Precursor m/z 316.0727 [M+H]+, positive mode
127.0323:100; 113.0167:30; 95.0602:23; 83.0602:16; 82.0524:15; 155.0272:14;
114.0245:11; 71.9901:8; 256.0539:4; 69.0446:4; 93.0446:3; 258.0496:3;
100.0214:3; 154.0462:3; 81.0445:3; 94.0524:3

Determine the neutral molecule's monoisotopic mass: 315.0653. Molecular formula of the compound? C13H12F3N3OS. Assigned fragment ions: 155.0272 C6H7N2OS+, 127.0323 C5H7N2S+, 113.0167 C4H5N2S+, 83.0602 C4H7N2+, 82.0524 C4H6N2+. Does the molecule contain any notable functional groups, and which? amide, thioether, benzene ring, imidazole, trifluoromethyl. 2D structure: Cn1ccnc1SCC(=O)Nc1ccccc1C(F)(F)F. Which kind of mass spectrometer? Orbitrap ID-X. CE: 60% (normalized).
